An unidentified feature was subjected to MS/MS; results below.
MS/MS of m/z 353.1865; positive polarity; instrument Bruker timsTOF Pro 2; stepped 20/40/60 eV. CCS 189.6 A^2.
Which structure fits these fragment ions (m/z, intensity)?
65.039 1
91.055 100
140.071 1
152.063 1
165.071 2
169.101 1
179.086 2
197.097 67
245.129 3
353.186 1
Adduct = [M+H]+
Neutral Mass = 352.1787
Precursor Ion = C21H25N2O3+
Fragments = 197.097 C14H13O+; 91.055 C7H7+
Diagnostic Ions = 91.055 = benzyl/tropylium
Formula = C21H24N2O3
Rdbe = 11
Groups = alcohol, methoxy, urea, benzene ring
Smiles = COc1ccccc1C(NC(=O)N1CC(O)(C2CC2)C1)c1ccccc1
